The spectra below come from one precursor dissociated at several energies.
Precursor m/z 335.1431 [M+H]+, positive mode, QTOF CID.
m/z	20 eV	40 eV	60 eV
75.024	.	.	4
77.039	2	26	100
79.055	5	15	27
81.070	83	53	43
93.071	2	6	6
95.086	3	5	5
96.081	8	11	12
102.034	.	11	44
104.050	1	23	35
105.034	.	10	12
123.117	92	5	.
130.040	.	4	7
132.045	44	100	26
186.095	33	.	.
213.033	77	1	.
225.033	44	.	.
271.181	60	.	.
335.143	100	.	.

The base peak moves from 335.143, C17H23N2O3S+, at the lowest energy to 77.039, C6H5+, at the highest.
1. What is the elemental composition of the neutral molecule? C17H22N2O3S
2. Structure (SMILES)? O=S(=O)(Cc1noc2ccccc12)N1CCCC1C1CCCC1
3. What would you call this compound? 3-{[(2-cyclopentylpyrrolidin-1-yl)sulfonyl]methyl}-1,2-benzoxazole
